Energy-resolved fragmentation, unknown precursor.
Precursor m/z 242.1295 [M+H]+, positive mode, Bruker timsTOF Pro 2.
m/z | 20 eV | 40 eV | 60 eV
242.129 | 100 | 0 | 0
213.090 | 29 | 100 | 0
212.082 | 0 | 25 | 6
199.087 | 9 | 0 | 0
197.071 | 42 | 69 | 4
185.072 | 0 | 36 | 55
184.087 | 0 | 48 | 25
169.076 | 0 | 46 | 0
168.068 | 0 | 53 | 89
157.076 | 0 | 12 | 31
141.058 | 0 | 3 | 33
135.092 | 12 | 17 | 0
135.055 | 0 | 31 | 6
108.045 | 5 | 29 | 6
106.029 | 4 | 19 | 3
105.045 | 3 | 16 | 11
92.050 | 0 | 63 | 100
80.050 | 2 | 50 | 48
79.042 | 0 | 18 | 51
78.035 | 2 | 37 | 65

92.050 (C6H6N+) becomes the base peak at high energy, while 242.129 (C14H16N3O+) holds that role at low energy.
Annotated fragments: 213.090 C12H11N3O+, 212.082 C12H10N3O+, 197.071 C12H9N2O+, 184.087 C11H10N3+, 135.092 C8H11N2+, 135.055 C7H7N2O+, 108.045 C6H6NO+, 106.029 C6H4NO+. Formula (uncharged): C14H15N3O. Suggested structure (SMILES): c1(N(CC)C(=O)c2cccnc2)ncccc1C.
